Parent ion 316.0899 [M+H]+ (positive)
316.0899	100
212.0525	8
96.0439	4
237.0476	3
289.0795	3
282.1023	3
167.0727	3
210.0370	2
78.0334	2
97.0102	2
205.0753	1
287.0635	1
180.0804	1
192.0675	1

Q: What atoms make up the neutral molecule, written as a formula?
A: C19H13N3S
Q: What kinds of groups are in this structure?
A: pyridine, thiophene
Q: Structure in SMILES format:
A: c1(-c2cc(-c3cccs3)cc(-c3ccccn3)n2)ccccn1
Q: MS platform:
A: Orbitrap ID-X
Q: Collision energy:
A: merged NCE 20/60/75
